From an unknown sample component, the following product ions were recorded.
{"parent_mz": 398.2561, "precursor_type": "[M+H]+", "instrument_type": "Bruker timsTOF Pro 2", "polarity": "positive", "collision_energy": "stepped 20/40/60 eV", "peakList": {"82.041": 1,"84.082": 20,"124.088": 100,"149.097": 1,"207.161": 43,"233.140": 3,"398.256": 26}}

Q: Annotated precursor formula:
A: C22H32N5O2+
Q: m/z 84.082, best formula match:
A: C5H10N+
Q: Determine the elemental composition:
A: C22H31N5O2
Q: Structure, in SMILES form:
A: COc1ccc(C)cc1CCNC(=O)N1CCCCC1c1nnc2n1CCCC2
